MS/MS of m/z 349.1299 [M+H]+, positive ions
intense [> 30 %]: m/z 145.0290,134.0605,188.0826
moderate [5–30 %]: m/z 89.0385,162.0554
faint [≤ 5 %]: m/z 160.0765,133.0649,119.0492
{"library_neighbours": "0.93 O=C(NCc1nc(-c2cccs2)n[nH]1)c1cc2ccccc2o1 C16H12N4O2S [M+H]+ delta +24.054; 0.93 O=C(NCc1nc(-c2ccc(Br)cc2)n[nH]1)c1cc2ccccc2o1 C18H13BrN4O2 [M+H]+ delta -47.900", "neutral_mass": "348.1222", "formula": "C19H16N4O3", "precursor_ion": "C19H17N4O3+", "rdbe": "14", "smiles": "c1cccc2oc(C(=O)NCc3n[nH]c(-c4ccc(OC)cc4)n3)cc12", "instrument": "Bruker timsTOF Pro 2", "collision_energy": "40 eV", "ccs": "189.5"}
